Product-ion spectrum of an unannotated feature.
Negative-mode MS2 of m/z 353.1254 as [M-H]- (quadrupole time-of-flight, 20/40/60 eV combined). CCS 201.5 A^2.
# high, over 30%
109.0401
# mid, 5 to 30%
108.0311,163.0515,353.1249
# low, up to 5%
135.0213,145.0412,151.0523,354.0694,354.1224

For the [M-H]- case the neutral comes to 353.1254 + 1.0073 = 354.1327 Da.
Within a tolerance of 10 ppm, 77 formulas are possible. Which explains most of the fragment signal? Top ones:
C18H18N4O4 -0.4 ppm, 98%
C13H19ClN8O2 +2.1 ppm, 98%
C11H18N10O2S -2.3 ppm, 98%
C12H19N8O3P +2.6 ppm, 98%
Rather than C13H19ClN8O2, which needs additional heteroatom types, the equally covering C18H18N4O4 is selected (-0.4 ppm, RDBE 12).
Fragment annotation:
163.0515 C8H7N2O2-, loss of C10H10N2O2
151.0523 C7H7N2O2-, loss of C11H10N2O2
135.0213 C6H3N2O2-, loss of C12H14N2O2
109.0401 C5H5N2O-, loss of C13H12N2O3
Fragment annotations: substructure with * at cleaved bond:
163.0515 *CCC(=O)Nc1ccncc1O
151.0523 *CC(=O)Nc1ccncc1O
135.0213 *C(=O)Nc1ccncc1O
109.0401 *Nc1ccncc1O
The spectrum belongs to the C18H18N4O4 compound COc1ccc(-c2noc(CCCC(=O)Nc3ccncc3O)n2)cc1.
